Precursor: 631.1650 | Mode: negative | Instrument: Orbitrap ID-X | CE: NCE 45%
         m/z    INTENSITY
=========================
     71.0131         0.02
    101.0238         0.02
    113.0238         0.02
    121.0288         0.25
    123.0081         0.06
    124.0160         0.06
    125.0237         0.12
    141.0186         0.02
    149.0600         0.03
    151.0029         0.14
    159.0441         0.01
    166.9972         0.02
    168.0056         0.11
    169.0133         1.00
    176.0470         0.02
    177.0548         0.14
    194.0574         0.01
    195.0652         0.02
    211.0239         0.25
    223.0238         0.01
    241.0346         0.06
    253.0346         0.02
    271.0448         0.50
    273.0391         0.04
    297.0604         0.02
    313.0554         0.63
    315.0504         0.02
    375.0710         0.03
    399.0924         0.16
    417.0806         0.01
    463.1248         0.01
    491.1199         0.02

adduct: [M-H]-
formula: C30H32O15
class: Lipids and lipid-like molecules / Prenol lipids
np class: Terpenoids > Monoterpenoids > Pinane monoterpenoids
smiles: O(C1OC(COC(=O)c2cc(O)c(O)c(O)c2)C(O)C(O)C1O)C12CC3C4(O)CC1(C)OC(O4)C32COC(=O)c1ccccc1
name: galloylpaeoniflorin
main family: Paeoniaceae
